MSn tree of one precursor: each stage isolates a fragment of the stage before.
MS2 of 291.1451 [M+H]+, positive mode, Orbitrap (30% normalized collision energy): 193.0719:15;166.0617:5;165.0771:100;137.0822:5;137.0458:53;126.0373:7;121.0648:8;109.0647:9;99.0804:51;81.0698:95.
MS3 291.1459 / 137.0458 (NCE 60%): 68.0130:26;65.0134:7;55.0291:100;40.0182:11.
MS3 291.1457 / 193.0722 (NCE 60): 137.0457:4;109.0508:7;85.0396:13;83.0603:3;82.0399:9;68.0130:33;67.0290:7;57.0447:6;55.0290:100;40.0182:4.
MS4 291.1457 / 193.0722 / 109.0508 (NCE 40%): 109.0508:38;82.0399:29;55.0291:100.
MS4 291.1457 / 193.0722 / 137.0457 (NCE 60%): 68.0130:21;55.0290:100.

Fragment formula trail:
C14H19N4O3+, minus C9H14O2 gives C5H5N4O+
C14H19N4O3+, minus C6H10O gives C8H9N4O2+, minus C3H4O gives C5H5N4O+
formula: C14H18N4O3
smiles: CCOc1cnc(-c2noc(C3(O)CCCCC3)n2)cn1
